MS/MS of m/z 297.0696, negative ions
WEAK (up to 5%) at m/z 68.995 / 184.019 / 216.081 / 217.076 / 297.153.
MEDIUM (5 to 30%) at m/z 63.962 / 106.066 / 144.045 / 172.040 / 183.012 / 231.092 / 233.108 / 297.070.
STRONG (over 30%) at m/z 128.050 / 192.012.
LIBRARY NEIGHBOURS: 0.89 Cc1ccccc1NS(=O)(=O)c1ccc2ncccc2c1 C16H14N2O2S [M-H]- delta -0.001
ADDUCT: [M-H]-
FORMULA: C16H14N2O2S
GROUPS: aniline nitrogen, sulfonamide, benzene ring, pyridine
SMILES: Cc1ccccc1NS(=O)(=O)c1cccc2ncccc12
NAME: N-(2-methylphenyl)quinoline-5-sulfonamide
INSTRUMENT: Orbitrap ID-X
COLLISION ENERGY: NCE 45%
